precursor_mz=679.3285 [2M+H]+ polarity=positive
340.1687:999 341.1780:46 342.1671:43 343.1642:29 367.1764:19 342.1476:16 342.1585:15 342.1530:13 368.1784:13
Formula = C16H25N3O3S
Precursor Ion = C32H51N6O6S2+
Fragments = 340.1687 C16H26N3O3S+
Instrument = Bruker timsTOF Pro 2
Collision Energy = 20 eV
Ccs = 258.6
